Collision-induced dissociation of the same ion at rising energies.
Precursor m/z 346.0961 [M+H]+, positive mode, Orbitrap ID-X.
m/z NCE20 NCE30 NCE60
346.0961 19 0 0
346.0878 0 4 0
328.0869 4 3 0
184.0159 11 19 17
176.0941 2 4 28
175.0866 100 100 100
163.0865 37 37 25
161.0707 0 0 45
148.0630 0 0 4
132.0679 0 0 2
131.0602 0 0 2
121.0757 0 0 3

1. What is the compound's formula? C17H16ClN3O3
2. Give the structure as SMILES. Cn1c(=O)n(C)c2cc(CNc3ccc(Cl)c(C(=O)O)c3)ccc21
